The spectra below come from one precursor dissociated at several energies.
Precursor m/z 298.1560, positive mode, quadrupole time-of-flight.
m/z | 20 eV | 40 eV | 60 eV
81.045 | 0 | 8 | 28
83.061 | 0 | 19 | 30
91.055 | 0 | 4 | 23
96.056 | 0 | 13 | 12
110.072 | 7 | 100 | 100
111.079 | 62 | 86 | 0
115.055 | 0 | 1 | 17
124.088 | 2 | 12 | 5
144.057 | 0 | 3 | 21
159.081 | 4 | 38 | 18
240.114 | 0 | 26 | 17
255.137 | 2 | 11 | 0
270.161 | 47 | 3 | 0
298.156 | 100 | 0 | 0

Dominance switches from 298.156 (C17H20N3O2+) to 110.072 (C5H8N3+) across the collision energy range.
Selected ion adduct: [M+H]+
Give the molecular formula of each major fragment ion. 270.161 C16H20N3O+, 240.114 C14H14N3O+, 159.081 C11H11O+, 124.088 C6H10N3+, 115.055 C9H7+, 110.072 C5H8N3+, 96.056 C4H6N3+, 91.055 C7H7+
Anyone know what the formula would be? C17H19N3O2
Translate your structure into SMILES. o1c(=O)cc(CN(C)c2ccn(C)n2)c2ccc(CC)cc12
